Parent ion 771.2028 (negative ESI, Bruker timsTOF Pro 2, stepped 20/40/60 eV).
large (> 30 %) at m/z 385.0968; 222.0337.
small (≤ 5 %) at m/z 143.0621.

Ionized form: [2M-H]-
So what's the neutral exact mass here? 386.1049
Which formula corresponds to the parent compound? C18H18N4O4S
Any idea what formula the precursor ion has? C36H35N8O8S2-
Exercise: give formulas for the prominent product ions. 143.0621 C9H7N2-
Title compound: 3-(1-phenyl-1H-pyrazole-4-sulfonamido)-2-[(pyridin-2-yl)methyl]propanoic acid
Structural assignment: O=C(O)C(CNS(=O)(=O)c1cnn(-c2ccccc2)c1)Cc1ccccn1
